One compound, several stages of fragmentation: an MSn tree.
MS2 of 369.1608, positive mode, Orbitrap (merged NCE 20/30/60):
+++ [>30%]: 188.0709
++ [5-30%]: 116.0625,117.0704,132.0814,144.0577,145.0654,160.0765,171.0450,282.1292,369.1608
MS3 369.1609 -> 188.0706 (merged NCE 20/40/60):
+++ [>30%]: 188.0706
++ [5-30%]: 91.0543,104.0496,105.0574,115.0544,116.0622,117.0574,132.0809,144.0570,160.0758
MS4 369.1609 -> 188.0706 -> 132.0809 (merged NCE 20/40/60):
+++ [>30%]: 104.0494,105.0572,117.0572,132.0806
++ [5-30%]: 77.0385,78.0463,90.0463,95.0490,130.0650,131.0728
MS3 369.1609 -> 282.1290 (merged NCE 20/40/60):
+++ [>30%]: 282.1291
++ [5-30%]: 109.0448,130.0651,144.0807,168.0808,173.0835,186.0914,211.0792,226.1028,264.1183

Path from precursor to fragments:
C21H22FN2O3+ -(C10H12FNO)-> C11H10NO2+ -(C2O2)-> C9H10N+
C21H22FN2O3+ -(C3H5NO2)-> C18H17FNO+
- Precursor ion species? [M+H]+
- What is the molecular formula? C21H21FN2O3
- Elucidated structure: O=C1CCCc2cc(C(=O)N3CCOC(c4ccc(F)cc4)C3)ccc2N1
